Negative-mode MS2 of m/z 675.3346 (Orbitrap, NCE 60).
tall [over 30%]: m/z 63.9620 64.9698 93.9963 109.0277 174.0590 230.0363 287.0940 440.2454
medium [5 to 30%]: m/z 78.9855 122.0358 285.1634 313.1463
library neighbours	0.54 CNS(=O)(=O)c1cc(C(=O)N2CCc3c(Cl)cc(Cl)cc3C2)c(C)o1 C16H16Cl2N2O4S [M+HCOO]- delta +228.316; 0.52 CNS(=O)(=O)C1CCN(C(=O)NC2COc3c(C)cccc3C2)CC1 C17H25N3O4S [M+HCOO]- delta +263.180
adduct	[M+HCOO]-
formula	C32H47FN6O4S
precursor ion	C33H48FN6O6S-
smiles	C1CC(CN2CCC3(CC2)CN(c2ncncc2Oc2ccc(F)cc2C(=O)N(C(C)C)C(C)C)C3)CCC1NS(C)(=O)=O
